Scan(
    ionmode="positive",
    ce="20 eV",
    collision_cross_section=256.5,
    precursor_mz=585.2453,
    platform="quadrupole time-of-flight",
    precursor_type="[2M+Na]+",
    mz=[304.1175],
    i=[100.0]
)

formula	C15H15N5O
fragments	304.1175 C15H15N5NaO+
